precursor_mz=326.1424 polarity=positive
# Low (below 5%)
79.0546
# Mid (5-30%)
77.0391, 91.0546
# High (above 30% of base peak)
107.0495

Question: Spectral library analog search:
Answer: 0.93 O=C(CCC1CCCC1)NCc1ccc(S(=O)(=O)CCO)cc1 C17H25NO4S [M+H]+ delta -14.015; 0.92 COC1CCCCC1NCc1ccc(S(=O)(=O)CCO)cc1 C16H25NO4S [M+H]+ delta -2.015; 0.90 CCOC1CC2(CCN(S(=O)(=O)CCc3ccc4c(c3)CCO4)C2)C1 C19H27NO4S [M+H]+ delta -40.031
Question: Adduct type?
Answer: [M+H]+
Question: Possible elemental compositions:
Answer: C16H23NO4S (+1.1 ppm), C9H20F5N5S (-2.6 ppm), C9H18ClF2N9 (+2.9 ppm); 37 CHNOPSFCl formulas within 10 ppm
Question: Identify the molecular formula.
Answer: C16H23NO4S
Question: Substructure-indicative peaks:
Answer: 91.0546 = benzyl/tropylium, 77.0391 = phenyl
Question: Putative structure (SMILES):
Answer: O=S(=O)(CCO)c1ccc(CNC2COC3(CCC3)C2)cc1
Question: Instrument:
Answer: Bruker timsTOF Pro 2
Question: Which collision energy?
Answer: 60 eV
Question: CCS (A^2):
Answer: 187.1
